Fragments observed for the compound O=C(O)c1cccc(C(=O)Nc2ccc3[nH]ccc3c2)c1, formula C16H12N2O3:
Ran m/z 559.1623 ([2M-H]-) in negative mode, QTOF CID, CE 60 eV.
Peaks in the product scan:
Peak m/z     int
130.054      37
157.041      329
235.087      1000
279.077      114
Collision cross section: 232.8
